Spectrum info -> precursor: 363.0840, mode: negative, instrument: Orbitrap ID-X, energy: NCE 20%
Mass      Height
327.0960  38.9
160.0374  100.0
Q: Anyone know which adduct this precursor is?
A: [M+Cl]-
Q: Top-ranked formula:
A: C14H15F3N4O2
Q: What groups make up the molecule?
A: amide; benzene ring; trifluoromethyl
Q: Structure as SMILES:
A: Cn1c(C(F)(F)F)nn(CC(=O)NCCc2ccccc2)c1=O
